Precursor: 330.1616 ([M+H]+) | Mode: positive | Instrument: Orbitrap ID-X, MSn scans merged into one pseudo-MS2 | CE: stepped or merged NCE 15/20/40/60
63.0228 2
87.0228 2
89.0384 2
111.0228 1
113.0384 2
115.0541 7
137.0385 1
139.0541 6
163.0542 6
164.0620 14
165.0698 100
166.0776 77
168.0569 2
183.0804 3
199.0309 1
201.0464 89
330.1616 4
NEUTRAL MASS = 329.1546
FORMULA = C20H24ClNO
RDBE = 9
CLASS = Benzene and substituted derivatives / Diphenylmethanes
SMILES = c1(C(OCCN2CCCCC2)c2ccccc2)ccc(Cl)cc1
NAME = cloperastine
